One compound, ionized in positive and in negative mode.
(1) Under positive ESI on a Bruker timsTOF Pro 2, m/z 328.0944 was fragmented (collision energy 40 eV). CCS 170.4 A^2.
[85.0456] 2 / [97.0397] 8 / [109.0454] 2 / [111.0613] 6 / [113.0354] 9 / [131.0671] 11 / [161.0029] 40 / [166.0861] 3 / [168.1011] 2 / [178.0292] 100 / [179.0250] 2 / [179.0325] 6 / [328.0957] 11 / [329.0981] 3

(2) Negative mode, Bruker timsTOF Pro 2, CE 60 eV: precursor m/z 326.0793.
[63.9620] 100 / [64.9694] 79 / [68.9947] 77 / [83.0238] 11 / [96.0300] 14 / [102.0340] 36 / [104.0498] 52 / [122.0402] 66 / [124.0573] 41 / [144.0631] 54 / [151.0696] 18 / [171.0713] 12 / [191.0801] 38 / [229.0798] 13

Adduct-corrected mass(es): 327.0871 from 328.0944 as [M+H]+, 327.0866 from 326.0793 as [M-H]-.
- Composition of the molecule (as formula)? C11H16F3N3O3S
- Major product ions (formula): from the [M-H]- precursor, 144.0631 C7H8F2N-, 124.0573 C7H7FN-, 68.9947 CF3-, 64.9694 HO2S-, 63.9620 O2S-
- Structure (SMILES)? Cc1onc(N)c1S(=O)(=O)NC1CCC(C(F)(F)F)CC1
